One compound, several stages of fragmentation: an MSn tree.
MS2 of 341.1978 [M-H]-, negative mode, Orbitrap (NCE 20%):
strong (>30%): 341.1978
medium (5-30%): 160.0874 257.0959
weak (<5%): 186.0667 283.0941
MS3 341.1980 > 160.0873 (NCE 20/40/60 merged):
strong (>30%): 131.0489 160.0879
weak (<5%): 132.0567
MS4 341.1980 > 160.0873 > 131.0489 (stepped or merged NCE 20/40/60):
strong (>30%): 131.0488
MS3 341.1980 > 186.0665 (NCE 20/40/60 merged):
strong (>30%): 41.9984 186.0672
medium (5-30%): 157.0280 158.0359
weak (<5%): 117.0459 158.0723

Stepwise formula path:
C19H25N4O2- -(C10H15NO2)-> C9H10N3- -(C2H5)-> C7H5N3-
C19H25N4O2- -(C9H17NO)-> C10H8N3O-
Formula: C19H26N4O2
Smiles: CCn1ncc2ccc(NC(=O)N3CCCC3C3CCOCC3)cc21
